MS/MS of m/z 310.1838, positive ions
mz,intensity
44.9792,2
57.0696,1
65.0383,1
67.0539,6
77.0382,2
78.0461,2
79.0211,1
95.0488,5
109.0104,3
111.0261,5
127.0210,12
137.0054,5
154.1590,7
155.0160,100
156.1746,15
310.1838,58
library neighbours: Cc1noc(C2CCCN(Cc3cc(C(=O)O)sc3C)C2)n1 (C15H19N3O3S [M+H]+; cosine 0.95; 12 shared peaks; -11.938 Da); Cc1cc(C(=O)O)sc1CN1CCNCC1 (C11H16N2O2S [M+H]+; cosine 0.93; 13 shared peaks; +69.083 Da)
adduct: [M+H]+
formula: C17H27NO2S
groups: carboxylic acid, tertiary amine, thiophene
smiles: Cc1sc(C(=O)O)cc1CN1CCCC(C(C)(C)C)CC1
instrument: Orbitrap ID-X
collision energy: stepped or merged NCE 20/30/60
